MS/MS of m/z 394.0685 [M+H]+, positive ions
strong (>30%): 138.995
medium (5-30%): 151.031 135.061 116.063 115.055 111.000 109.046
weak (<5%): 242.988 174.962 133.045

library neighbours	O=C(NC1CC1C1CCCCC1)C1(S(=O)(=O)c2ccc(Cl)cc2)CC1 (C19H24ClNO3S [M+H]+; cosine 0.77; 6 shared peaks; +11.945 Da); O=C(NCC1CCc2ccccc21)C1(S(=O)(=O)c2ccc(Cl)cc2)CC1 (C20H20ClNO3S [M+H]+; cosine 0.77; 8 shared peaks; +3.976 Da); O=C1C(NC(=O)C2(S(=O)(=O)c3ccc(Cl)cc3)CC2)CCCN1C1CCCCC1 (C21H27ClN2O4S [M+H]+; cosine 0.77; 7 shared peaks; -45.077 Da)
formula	C19H17ClFNO3S
groups	amide, sulfone, benzene ring, aryl fluoride, aryl chloride
smiles	O=C(NC1CC1c1ccc(F)cc1)C1(S(=O)(=O)c2ccc(Cl)cc2)CC1
instrument	Bruker timsTOF Pro 2
collision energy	40 eV
ccs	192.5
